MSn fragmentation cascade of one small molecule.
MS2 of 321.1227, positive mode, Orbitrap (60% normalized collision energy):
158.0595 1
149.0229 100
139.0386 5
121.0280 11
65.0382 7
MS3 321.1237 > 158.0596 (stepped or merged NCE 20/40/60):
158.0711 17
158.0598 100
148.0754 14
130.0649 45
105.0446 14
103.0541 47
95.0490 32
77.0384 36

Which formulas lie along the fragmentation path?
C19H17N2O3+ -(C9H9NO2)-> C10H8NO+
1. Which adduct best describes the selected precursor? [M+H-H2O]+
2. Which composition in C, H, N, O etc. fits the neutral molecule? C19H18N2O4
3. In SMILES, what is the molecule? Cn1ccc2cc(C(O)CNC(=O)c3ccc4c(c3)OCO4)ccc21
